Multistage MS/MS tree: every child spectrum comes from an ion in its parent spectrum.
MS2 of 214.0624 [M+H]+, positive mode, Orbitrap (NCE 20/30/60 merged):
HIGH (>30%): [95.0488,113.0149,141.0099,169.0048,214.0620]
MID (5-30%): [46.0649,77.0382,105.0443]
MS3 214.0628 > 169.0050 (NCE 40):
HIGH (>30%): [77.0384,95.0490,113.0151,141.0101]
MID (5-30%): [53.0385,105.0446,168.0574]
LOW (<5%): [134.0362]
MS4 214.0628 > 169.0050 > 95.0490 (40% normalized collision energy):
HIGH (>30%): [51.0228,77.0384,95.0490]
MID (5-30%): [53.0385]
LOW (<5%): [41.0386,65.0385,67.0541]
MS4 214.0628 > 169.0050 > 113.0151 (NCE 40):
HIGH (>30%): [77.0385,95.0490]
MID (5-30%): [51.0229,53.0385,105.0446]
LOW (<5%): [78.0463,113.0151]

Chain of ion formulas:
C10H13ClNO2+ -(C2H7N)-> C8H6ClO2+ -(C2O2)-> C6H6Cl+
{"formula": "C10H12ClNO2", "smiles": "CN(C)C(C(=O)O)c1ccc(Cl)cc1"}
